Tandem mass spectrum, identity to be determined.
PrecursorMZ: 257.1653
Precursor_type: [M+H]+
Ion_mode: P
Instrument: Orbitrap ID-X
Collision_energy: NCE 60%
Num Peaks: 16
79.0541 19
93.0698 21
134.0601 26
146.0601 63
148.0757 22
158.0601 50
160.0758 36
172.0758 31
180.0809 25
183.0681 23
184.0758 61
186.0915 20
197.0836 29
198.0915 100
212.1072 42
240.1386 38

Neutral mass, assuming [M+H]+: 257.1653 - 1.0073 = 256.1580 Da.
5 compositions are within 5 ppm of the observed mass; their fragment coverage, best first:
C16H20N2O +1.8 ppm, 96%
C6H18F2N8O +3.4 ppm, 82%
C8H22ClFN6 +0.7 ppm, 65%
On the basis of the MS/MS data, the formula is C16H20N2O (+1.8 ppm; 8 rings and double bonds).
What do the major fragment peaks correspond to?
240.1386 C16H18NO+, loss of ammonia (H3N)
212.1072 C14H14NO+, loss of C2H7N
198.0915 C13H12NO+, loss of C3H9N
184.0758 C12H10NO+, loss of C4H11N
160.0758 C10H10NO+, loss of C6H11N
158.0601 C10H8NO+, loss of C6H13N
146.0601 C9H8NO+, loss of C7H13N
Bond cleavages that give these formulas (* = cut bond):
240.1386 *CCCC1C2C=C(C)CC1(*)c1ccc(=O)[nH]c1C2
212.1072 *CC1C2C=C(C)CC1(*)c1ccc(=O)[nH]c1C2
198.0915 *C1C2C=C(C)CC1(*)c1ccc(=O)[nH]c1C2
Verdict: huperzine b, formula C16H20N2O, SMILES CC1=CC2Cc3[nH]c(=O)ccc3C3(C1)NCCCC23.
